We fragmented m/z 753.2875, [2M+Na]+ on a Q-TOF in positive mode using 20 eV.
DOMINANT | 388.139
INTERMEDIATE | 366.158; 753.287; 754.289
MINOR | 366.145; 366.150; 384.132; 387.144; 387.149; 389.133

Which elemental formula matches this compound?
C19H19N5O3
Calculated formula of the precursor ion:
C38H38N10NaO6+
